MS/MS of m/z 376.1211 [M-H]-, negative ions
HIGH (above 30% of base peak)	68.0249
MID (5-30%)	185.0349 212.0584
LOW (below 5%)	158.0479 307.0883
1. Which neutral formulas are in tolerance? C16H21F2NO7 (-0.6 ppm), C20H16FN5O2 (-1.1 ppm), C10H22F3N7OS2 (+1.2 ppm), C14H27Cl2F2N3S (+3.4 ppm), C14H22Cl2FN7 (-3.7 ppm); 51 CHNOPSFCl formulas within 5 ppm
2. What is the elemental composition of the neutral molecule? C20H16FN5O2
3. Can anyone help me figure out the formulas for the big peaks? 185.0349 C10H5N2O2-, 68.0249 C2H2N3-
4. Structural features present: amide; benzene ring; pyridine; aryl fluoride
5. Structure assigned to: N-[5-(4-fluorophenoxy)isoquinolin-8-yl]-3-(1H-1,2,3-triazol-1-yl)propanamide
6. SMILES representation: O=C(CCn1ccnn1)Nc1ccc(Oc2ccc(F)cc2)c2ccncc12
7. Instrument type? Orbitrap ID-X
8. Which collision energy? NCE 45
